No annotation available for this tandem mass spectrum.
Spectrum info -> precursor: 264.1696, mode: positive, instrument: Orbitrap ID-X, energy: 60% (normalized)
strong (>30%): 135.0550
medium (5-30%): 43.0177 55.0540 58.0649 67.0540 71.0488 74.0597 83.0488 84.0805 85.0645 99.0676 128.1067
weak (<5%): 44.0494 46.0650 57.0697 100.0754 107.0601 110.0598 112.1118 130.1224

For [M+H]+ the neutral molecule weighs 264.1696 - 1.0073 = 263.1623.
3 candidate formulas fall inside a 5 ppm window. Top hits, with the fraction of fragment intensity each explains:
C9H22ClN7 -0.8 ppm, 22%
C7H18FN9O +1.9 ppm, 57%
C14H21N3O2 -4.0 ppm, 100%
On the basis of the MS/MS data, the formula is C14H21N3O2 (-4.0 ppm; 6 rings and double bonds).
Formulas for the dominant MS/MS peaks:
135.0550 C7H7N2O+, loss of C7H15NO
128.1067 C7H14NO+, loss of C7H8N2O
85.0645 C5H9O+, loss of C9H13N3O
84.0805 C5H10N+, loss of C9H12N2O2
83.0488 C5H7O+, loss of C9H15N3O
67.0540 C5H7+, loss of C9H15N3O2
55.0540 C4H7+, loss of C10H15N3O2
Cleaved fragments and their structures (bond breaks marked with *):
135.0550 *C(=O)Nc1ccncc1C
128.1067 *N(CC)CC1CCCO1
85.0645 *CC1CCCO1
83.0488 *CC1CCCO1
Record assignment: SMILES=CCN(CC1CCCO1)C(=O)Nc1ccncc1C; formula=C14H21N3O2
